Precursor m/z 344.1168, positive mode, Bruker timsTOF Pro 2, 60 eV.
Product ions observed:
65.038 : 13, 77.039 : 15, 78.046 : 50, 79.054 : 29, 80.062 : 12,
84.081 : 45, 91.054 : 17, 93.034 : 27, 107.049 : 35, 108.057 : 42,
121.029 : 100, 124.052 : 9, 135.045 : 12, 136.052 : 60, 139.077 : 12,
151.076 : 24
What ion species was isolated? [M+H]+
Exact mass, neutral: 343.1090
Looking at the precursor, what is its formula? C15H22NO6S+
Formula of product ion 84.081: C5H10N+
Neutral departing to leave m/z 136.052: C7H14NO4S
Hallmark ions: 84.081 = tetrahydropyridinium (piperidine type); 77.039 = phenyl
Molecular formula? C15H21NO6S
Groups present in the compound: carboxylic acid; methoxy; sulfonamide; benzene ring; piperidine
Report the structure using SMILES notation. COc1cc(C)c(S(=O)(=O)N2CCCCC2C(=O)O)cc1OC
